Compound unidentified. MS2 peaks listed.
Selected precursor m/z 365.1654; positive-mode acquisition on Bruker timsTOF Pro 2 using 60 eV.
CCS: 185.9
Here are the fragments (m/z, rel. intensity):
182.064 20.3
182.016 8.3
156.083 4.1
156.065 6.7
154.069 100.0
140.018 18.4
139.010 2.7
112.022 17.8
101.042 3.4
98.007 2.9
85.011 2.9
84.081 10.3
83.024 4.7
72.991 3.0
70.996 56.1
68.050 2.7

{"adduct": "[M+H]+", "formula": "C17H24N4O3S", "smiles": "COC1CC(c2nnc(C)o2)N(C(=O)c2sc(CC(C)C)nc2C)C1"}
